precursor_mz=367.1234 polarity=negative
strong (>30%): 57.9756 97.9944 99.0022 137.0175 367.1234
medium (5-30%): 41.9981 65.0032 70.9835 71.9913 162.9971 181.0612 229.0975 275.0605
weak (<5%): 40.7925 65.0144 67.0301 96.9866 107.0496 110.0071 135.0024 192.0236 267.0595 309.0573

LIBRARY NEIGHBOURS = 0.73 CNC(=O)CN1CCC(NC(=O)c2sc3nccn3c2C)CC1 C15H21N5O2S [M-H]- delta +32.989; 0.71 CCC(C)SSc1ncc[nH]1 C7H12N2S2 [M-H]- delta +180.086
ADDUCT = [M-H]-
CANDIDATE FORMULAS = C19H20N4O2S (-0.1 ppm), C14H23F2N2O5P (-1.6 ppm), C12H20N10S2 (-1.9 ppm), C15H26Cl2F4O (+2.7 ppm), C14H24O11 (-3.2 ppm); 52 CHNOPSFCl formulas within 5 ppm
FORMULA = C19H20N4O2S
FRAGMENTS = 275.0605 C12H11N4O2S-; 229.0975 C13H13N2O2-; 162.9971 C7H3N2OS-; 137.0175 C6H5N2S-; 41.9981 CNO-
RDBE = 12
SMILES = O=C1NCCCN(C(=O)Cc2csc3nccn23)C1Cc1ccccc1
INSTRUMENT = Orbitrap ID-X, MSn scans merged into one pseudo-MS2
COLLISION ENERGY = NCE 20/30/40/60 merged
